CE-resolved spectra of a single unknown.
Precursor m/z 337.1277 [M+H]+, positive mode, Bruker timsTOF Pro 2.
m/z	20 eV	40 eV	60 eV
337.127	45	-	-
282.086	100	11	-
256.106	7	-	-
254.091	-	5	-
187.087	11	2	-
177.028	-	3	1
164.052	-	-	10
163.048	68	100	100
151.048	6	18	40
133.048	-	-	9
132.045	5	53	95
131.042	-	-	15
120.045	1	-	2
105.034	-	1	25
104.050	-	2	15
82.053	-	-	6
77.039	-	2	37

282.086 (C13H11F3N3O+) rules the low-energy spectrum, and 163.048 (C6H6F3N2+) rules the high-energy one.
Which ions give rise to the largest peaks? 282.086 C13H11F3N3O+; 187.087 C11H11N2O+; 163.048 C6H6F3N2+; 151.048 C5H6F3N2+; 132.045 C8H6NO+; 131.042 C5H5F2N2+; 105.034 C7H5O+; 104.050 C7H6N+
Top-ranked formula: C16H15F3N4O
Proposed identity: N-(prop-2-yn-1-yl)-2-({[1-(2,2,2-trifluoroethyl)-1H-imidazol-2-yl]methyl}amino)benzamide
What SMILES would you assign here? n1ccn(CC(F)(F)F)c1CNc1ccccc1C(=O)NCC#C
